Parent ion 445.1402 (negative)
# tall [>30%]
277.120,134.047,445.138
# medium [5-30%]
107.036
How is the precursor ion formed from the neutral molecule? [M+Cl]-
Calc. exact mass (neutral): 410.1703
Top-ranked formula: C20H22N6O4
Ion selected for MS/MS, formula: C20H22ClN6O4-
Diagnostic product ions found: 134.047 = deprotonated adenine
Assigned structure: c1[nH]c2ccccc2c1CCNc1ncnc2c1ncn2C1OC(CO)C(O)C1O
State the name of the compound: A2AR-agonist-1
Which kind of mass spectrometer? Orbitrap ID-X, MSn scans merged into one pseudo-MS2
Collision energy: merged NCE 20/30/40/60
